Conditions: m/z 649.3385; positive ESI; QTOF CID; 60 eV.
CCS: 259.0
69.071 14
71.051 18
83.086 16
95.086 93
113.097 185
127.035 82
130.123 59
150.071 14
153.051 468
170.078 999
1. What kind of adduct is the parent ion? [2M+H]+
2. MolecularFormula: C17H22F2N2O2
3. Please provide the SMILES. CC(NC(=O)NC1CC1c1cccc(F)c1F)C1CCOCC1
4. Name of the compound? 3-[2-(2,3-difluorophenyl)cyclopropyl]-1-[1-(oxan-4-yl)ethyl]urea
